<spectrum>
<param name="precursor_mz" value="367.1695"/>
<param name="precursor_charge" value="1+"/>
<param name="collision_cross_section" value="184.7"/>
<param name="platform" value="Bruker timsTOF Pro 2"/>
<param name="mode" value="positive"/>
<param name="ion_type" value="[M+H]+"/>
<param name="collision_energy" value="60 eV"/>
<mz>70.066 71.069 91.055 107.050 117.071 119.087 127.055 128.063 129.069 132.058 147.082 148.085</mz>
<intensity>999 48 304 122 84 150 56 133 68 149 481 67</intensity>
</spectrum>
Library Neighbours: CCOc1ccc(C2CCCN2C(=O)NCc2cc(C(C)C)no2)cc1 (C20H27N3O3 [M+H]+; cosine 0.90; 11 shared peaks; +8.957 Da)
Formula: C18H26N2O4S
Fragments: 147.082 C10H11O+; 91.055 C7H7+; 70.066 C4H8N+
Smiles: CCCS(=O)(=O)N1CCCC1C(=O)NCCc1ccc2c(c1)CCO2
